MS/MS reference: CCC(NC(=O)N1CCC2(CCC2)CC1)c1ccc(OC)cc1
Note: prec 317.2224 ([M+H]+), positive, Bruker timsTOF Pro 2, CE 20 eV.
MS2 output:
strong (>30%): 149.097
medium (5-30%): 152.108 169.134 209.166 317.224 121.066
CCS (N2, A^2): 181.9
